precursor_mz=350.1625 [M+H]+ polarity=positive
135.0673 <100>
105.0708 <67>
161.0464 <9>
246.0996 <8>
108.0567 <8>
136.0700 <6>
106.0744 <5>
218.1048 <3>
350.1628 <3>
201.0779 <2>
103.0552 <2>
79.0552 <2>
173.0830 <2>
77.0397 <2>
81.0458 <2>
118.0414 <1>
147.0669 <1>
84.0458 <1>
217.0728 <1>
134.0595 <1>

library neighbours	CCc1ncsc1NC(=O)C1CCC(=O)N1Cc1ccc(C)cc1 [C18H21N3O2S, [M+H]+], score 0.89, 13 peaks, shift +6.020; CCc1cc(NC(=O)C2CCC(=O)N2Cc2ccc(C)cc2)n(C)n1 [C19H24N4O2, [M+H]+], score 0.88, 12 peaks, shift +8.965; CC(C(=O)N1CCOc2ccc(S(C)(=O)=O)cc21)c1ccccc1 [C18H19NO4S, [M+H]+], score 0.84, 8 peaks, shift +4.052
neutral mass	349.1539
candidate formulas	C18H24ClN3O2 (-1.4 ppm), C19H19N5O2 (+3.9 ppm), C15H25ClFN3O3 (-4.7 ppm), C10H25ClFN5O5 (+6.9 ppm), C16H25F2NO3S (+8.3 ppm); 51 CHNOPSFCl formulas within 10 ppm
formula	C19H19N5O2
smiles	Cc1ccc(CN2C(=O)CCC2C(=O)Nc2ccc3ncnn3c2)cc1
instrument	Bruker timsTOF Pro 2
collision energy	40 eV
ccs	183.8
